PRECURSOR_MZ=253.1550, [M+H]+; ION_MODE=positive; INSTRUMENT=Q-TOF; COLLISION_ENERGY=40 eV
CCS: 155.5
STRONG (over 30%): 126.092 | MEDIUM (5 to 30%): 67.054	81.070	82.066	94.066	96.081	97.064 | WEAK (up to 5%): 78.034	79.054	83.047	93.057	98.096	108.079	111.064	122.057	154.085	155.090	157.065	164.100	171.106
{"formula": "C13H20N2O3", "smiles": "NC(=O)C12CCOCC1CN(C(=O)CC1CC1)C2"}
